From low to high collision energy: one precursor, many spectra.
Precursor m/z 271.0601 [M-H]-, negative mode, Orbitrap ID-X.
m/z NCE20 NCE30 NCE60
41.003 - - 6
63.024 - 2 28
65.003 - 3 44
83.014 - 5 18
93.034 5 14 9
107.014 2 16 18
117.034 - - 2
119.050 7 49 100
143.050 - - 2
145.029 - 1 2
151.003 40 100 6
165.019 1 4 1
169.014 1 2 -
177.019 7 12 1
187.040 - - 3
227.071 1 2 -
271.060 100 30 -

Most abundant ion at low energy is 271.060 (C15H11O5-); at high energy it is 119.050 (C8H7O-).
Q: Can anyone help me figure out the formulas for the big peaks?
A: 177.019 C9H5O4-; 151.003 C7H3O4-; 119.050 C8H7O-; 107.014 C6H3O2-; 93.034 C6H5O-; 63.024 C5H3-
Q: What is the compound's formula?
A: C15H12O5
Q: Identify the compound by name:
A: naringenin
Q: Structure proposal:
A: O=C1CC(c2ccc(O)cc2)Oc2cc(O)cc(O)c21
Q: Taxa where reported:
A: Solanum lycopersicum, Prunus persica, Prunus avium, Helichrysum arenarium and others
